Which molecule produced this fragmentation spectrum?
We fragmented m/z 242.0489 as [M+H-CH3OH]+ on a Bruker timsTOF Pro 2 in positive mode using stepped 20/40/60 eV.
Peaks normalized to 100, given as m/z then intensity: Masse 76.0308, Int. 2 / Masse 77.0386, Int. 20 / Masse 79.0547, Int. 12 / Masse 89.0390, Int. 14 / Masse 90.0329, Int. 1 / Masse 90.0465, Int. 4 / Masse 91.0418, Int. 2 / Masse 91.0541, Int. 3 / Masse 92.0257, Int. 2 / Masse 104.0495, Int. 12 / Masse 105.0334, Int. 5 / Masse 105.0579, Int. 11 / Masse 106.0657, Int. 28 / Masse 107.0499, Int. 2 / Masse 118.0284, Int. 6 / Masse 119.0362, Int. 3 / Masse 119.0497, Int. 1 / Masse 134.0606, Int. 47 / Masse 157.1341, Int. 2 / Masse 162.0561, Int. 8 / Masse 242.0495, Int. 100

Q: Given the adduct [M+H-CH3OH]+, what is the neutral mass? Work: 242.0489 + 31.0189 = 273.0678 Da.
How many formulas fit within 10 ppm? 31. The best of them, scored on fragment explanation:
C10H13FN3O3P -0.1 ppm, 99%
C6H10F3N5O4 -2.4 ppm, 99%
C11H15NO5S +2.7 ppm, 99%
C13H12N3O2P +4.1 ppm, 95%
C7H14F2N3O4P -4.3 ppm, 98%
Fragments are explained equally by C11H15NO5S and C6H10F3N5O4; identified formula C11H15NO5S (+2.7 ppm, RDBE 5).
Proposed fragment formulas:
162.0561 C9H8NO2+, loss of CH4O2S
134.0606 C8H8NO+, loss of C2H4O3S
106.0657 C7H8N+, loss of C3H4O4S
105.0579 C7H7N+, loss of C3H5O4S
105.0334 C7H5O+, loss of C3H7NO3S; benzoyl
104.0495 C7H6N+, loss of C3H6O4S
89.0390 C7H5+, loss of C3H7NO4S
79.0547 C6H7+, loss of C4H5NO4S
77.0386 C6H5+, loss of C4H7NO4S; phenyl
Hence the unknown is COC(=O)c1cc(CNS(C)(=O)=O)ccc1OC, corresponding to C11H15NO5S.
